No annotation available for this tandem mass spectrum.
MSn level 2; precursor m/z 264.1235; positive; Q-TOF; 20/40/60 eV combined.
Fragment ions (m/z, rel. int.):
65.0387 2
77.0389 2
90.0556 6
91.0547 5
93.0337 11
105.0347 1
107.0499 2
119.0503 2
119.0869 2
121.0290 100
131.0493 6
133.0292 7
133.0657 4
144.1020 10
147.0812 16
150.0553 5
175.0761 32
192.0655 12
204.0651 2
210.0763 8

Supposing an [M+H]+ ion, M works out to 264.1235 - 1.0073 = 263.1162 Da.
Candidates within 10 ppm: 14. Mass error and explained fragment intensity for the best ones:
C14H17NO4 +1.8 ppm, 100%
C7H14FN7O3 +7.6 ppm, 57%
C5H16F3N7S +8.5 ppm, 58%
Alternative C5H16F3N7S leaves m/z 90.0556 unexplained; C14H17NO4 annotates it as C3H8NO2+.
Best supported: C14H17NO4, mass error +1.8 ppm, RDBE 7.
Consistent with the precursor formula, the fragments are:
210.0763 C10H12NO4+, loss of C4H6
192.0655 C10H10NO3+, loss of C4H8O
175.0761 C11H11O2+, loss of C3H7NO2
147.0812 C10H11O+, loss of C4H7NO3
133.0292 C8H5O2+, loss of C6H13NO2
131.0493 C9H7O+, loss of C5H11NO3
121.0290 C7H5O2+, loss of C7H13NO2
93.0337 C6H5O+, loss of C8H13NO3
90.0556 C3H8NO2+, loss of C11H10O2
Fragments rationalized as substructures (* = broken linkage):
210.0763 *Oc1ccccc1C(=O)NCCC(=O)O
192.0655 *c1ccccc1C(=O)NCCC(=O)O
175.0761 *C(=O)c1ccccc1OCC1CC1
147.0812 *c1ccccc1OCC1CC1
Solution: 3-{[2-(cyclopropylmethoxy)phenyl]formamido}propanoic acid (C14H17NO4), SMILES O=C(O)CCNC(=O)c1ccccc1OCC1CC1.
